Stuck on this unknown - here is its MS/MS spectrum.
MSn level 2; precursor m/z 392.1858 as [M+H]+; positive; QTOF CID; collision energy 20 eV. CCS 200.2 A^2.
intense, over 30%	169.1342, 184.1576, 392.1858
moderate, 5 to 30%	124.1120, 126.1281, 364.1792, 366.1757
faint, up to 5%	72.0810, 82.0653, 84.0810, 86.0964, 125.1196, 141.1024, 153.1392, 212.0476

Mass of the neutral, [M+H]+ basis: 392.1858 - 1.0073 = 391.1785 Da
Accurate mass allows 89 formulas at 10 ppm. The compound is C19H26ClN5O2 (+2.6 ppm, 9 rings plus double bonds).
Peak-by-peak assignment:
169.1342 C9H17N2O+, loss of C10H10ClN3O
126.1281 C8H16N+, loss of C11H11ClN4O2
124.1120 C8H14N+, loss of C11H13ClN4O2
82.0653 C5H8N+, loss of C14H19ClN4O2
Formula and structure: C19H26ClN5O2; COc1ccc(Cl)c(-c2cn(CC(=O)NC3CCN(C(C)C)CC3)nn2)c1
